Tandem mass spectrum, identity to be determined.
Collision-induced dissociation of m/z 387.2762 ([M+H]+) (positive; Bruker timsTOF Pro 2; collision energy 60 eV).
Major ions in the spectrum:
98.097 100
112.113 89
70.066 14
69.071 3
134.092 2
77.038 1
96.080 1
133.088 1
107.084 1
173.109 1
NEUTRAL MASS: 386.2682
PRECURSOR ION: C22H35N4O2+
FRAGMENTS: 112.113 C7H14N+; 98.097 C6H12N+; 70.066 C4H8N+; 69.071 C5H9+
FORMULA: C22H34N4O2
RDBE: 8
GROUPS: amide, tertiary amine, benzene ring, piperidine
SMILES: Cc1ccc(NC(=O)CN2CCC(C)CC2)cc1NC(=O)CN1CCCCC1
